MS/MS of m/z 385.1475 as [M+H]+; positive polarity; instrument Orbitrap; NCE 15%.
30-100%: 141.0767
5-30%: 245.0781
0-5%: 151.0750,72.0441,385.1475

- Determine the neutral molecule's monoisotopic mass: 384.1409
- Based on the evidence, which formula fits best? C17H19F3N4O3
- Any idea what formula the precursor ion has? C17H20F3N4O3+
- Which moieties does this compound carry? amide, benzene ring, trifluoromethyl
- Structure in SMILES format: O=C(CCn1ccnn1)NC1(c2cccc(OC(F)(F)F)c2)CCOCC1
